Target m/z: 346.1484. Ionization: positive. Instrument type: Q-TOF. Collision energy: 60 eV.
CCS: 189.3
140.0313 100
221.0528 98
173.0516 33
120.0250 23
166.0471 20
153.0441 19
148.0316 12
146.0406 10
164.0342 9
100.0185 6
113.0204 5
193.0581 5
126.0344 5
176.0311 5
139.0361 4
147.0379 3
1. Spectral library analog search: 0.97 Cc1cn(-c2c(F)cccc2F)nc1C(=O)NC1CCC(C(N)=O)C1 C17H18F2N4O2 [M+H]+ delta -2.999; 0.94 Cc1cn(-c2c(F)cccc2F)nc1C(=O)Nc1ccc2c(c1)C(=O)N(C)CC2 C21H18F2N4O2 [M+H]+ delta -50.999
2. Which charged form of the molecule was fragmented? [M+H]+
3. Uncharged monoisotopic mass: 345.1401
4. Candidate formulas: C14H26F3NOS2 (+1.0 ppm), C17H17F2N5O (+2.9 ppm), C12H24FNO9 (-6.9 ppm), C13H28FNO4S2 (-9.4 ppm); 54 CHNOPSFCl formulas within 10 ppm
5. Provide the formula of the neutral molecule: C17H17F2N5O
6. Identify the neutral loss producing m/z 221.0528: C6H11N3
7. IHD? 11
8. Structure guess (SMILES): Cc1cn(-c2c(F)cccc2F)nc1C(=O)Nc1cnn(C(C)C)c1
9. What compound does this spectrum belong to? 1-(2,6-difluorophenyl)-4-methyl-N-[1-(propan-2-yl)-1H-pyrazol-4-yl]-1H-pyrazole-3-carboxamide
